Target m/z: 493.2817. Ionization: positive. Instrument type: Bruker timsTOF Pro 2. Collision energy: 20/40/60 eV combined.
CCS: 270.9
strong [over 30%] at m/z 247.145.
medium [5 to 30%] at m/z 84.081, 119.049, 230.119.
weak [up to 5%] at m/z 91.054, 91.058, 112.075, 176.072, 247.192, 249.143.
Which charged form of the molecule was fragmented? [2M+H]+
exact_mass_neutral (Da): 246.1368
Which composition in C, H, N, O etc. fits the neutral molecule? C14H18N2O2
Can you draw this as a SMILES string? NC1CCN(C(=O)C2Cc3ccccc3O2)CC1
Assigned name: 1-(2,3-dihydro-1-benzofuran-2-carbonyl)piperidin-4-amine
